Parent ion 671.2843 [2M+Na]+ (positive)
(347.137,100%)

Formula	C19H20N2O3
Fragments	347.137 C19H20N2NaO3+
Instrument	Bruker timsTOF Pro 2
Collision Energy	20 eV
Ccs	260.4
